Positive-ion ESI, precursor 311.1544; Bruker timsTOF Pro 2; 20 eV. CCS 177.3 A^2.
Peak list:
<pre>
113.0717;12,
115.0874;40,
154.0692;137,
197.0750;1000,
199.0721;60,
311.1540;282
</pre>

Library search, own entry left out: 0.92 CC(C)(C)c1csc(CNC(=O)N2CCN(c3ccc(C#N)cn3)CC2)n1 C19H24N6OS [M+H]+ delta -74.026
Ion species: [M+H]+
MONOISOTOPIC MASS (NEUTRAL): 310.1463
What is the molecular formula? C14H22N4O2S
Which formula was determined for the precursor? C14H23N4O2S+
Unsaturation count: 6
Assigned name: N-[(4-tert-butyl-1,3-thiazol-2-yl)methyl]-3-methyl-5-oxopiperazine-1-carboxamide
Q: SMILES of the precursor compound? CC1CN(C(=O)NCc2nc(C(C)(C)C)cs2)CC(=O)N1
